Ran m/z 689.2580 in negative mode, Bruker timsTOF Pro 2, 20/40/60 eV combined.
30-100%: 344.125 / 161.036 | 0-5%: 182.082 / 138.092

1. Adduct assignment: [2M-H]-
2. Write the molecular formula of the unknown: C17H19N3O5
3. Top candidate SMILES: O=C(O)CC1CCCN1C(=O)CCn1c(=O)[nH]c(=O)c2ccccc21
